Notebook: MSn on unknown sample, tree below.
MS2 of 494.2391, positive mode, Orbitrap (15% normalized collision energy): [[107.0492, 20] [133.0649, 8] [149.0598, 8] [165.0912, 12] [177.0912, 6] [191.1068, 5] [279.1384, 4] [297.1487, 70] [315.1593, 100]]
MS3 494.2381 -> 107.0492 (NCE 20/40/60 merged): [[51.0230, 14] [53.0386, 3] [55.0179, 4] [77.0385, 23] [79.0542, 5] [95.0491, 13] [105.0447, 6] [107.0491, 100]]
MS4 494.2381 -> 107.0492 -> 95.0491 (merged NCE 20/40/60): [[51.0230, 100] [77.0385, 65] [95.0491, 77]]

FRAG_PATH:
C25H36NO9+ -(C18H29NO8)-> C7H7O+ -(C)-> C6H7O+
1. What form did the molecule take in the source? [M+NH4]+
2. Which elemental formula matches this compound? C25H32O9
3. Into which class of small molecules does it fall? Linear diarylheptanoids
4. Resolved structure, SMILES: O=C(CCc1ccc(O)cc1)CC(CCc1ccc(O)cc1)OC1OC(CO)C(O)C(O)C1O
5. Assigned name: 1,7-bis(4-hydroxyphenyl)-5-[(2R,3R,4S,5S,6R)-3,4,5-trihydroxy-6-(hydroxymethyl)oxan-2-yl]oxyheptan-3-one
